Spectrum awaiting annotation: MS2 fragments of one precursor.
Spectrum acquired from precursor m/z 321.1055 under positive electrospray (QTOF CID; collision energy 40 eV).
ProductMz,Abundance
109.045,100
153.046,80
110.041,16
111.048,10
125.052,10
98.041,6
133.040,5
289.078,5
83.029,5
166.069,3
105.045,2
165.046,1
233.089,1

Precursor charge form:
[M+H]+
What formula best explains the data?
C16H14F2N2O3
Suggested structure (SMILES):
COC(=O)Nc1cc(NC(=O)Cc2ccc(F)cc2)ccc1F
Identify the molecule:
methyl N-{2-fluoro-5-[2-(4-fluorophenyl)acetamido]phenyl}carbamate
